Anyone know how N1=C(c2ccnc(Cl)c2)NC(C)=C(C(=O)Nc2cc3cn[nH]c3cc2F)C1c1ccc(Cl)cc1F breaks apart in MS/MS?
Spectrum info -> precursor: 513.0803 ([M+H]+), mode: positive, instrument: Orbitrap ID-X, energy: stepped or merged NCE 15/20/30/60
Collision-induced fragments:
84.044:27 139.006:13 146.053:67 150.046:16 152.062:63 155.006:45 161.064:29 173.040:14 176.027:43 176.062:71 181.022:40 183.001:100 189.059:25 196.033:54 204.022:43 207.001:30 224.028:38 292.045:39 358.056:10 513.080:67
